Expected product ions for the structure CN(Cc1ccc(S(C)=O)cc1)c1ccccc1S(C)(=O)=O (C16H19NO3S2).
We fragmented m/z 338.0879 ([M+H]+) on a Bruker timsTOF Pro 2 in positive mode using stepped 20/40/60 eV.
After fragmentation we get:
strong: 107.050, 153.038 [C8H9OS+], 242.101 [C15H16NS+], 259.103 [C15H17NOS+] | medium: 77.040 [C6H5+], 118.066 [C8H8N+], 241.092 | weak: 91.056 [C7H7+], 137.043 [C8H9S+], 180.082, 194.097 [C14H12N+], 244.080 [C14H14NOS+], 338.089 [C16H20NO3S2+]
Collision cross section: 175.1
